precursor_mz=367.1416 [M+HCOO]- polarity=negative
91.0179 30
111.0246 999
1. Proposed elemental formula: C15H19FN4O3
2. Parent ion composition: C16H20FN4O5-
3. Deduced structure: Cc1noc(CCNC(=O)NC(C)COc2ccccc2F)n1
4. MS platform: Bruker timsTOF Pro 2
5. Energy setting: 40 eV
6. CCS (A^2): 193.2
